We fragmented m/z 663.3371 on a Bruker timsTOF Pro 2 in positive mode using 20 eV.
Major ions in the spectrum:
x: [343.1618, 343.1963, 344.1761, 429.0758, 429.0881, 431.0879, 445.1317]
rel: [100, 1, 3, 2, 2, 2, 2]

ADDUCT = [2M+Na]+
FORMULA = C17H24N2O4
RDBE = 7
